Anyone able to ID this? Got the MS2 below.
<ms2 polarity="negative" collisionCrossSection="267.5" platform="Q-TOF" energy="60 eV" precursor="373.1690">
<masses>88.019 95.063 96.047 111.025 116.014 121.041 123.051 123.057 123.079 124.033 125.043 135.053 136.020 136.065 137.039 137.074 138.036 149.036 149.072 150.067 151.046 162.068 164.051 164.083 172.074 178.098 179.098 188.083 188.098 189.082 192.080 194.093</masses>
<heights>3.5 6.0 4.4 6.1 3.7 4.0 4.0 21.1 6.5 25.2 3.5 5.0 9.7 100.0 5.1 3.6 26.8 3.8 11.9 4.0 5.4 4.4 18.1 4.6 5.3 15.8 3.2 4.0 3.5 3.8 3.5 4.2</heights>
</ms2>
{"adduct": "[M-H]-", "formula": "C19H23FN4O3", "smiles": "COc1ccc(CN2CCN(C(=O)c3nc(C)c(C)[nH]c3=O)CC2)cc1F", "name": "3-{4-[(3-fluoro-4-methoxyphenyl)methyl]piperazine-1-carbonyl}-5,6-dimethyl-1,2-dihydropyrazin-2-one"}
